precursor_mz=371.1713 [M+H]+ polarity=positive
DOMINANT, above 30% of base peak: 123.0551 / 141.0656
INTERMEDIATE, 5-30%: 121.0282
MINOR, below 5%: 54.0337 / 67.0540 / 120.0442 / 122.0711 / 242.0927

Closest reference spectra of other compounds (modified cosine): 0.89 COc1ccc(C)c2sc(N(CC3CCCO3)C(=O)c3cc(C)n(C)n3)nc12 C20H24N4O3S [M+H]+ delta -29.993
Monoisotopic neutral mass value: 370.1641
Which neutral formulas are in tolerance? C19H22N4O4 (-0.2 ppm), C21H29Cl2F (+2.7 ppm), C13H31N4O2PS2 (+3.8 ppm), C12H19FN10O3 (+3.9 ppm); 38 CHNOPSFCl formulas within 5 ppm
So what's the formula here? C19H22N4O4
Which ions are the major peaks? 123.0551 C6H7N2O+; 121.0282 C7H5O2+
Please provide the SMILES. Cc1cc(C(=O)Nc2ccc(C(=O)N3CCC(C(=O)O)CC3)cc2)nn1C
Instrument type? Orbitrap ID-X
Which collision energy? 60% (normalized)
